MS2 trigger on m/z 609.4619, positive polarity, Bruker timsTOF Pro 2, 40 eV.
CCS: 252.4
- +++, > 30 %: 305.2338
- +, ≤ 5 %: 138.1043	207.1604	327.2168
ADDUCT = [2M+H]+
FORMULA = C17H28N4O
SMILES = CC(C)CCC(=O)N1CCCC1c1nnc2n1CCCCC2
